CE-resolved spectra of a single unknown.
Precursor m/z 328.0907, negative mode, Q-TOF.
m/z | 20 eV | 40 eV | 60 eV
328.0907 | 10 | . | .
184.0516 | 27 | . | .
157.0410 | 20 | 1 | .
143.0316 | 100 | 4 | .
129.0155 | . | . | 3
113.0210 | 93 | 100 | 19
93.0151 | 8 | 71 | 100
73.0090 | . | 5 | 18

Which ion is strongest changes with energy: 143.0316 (C7H5F2O-) at the low end, 93.0151 (C6H2F-) at the high end.
Which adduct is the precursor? [M-H]-. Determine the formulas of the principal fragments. 184.0516 C10H6N3O-, 143.0316 C7H5F2O-, 113.0210 C6H3F2-, 93.0151 C6H2F-. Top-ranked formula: C17H13F2N3O2. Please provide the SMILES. c1c(NC(=O)c2c(F)ccc(F)c2OC)cnn1-c1ccccc1.
